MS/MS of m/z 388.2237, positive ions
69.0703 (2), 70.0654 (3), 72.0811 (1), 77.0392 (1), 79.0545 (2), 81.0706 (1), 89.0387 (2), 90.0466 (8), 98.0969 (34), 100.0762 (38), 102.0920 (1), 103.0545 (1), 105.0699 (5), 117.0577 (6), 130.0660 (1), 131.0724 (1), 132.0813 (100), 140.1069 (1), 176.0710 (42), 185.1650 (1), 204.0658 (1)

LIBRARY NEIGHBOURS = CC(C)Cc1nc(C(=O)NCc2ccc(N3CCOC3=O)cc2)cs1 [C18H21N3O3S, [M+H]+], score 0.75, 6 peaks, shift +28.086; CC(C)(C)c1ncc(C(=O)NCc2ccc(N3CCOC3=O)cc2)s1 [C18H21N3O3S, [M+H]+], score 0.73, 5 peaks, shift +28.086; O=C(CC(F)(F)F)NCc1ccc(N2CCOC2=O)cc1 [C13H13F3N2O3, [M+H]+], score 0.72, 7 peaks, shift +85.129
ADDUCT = [M+H]+
FORMULA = C21H29N3O4
SMILES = O=C(Cc1ccc(N2CCOC2=O)cc1)N1CCCC(CN2CCOCC2)C1
INSTRUMENT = Bruker timsTOF Pro 2
COLLISION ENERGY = 60 eV
CCS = 185.3
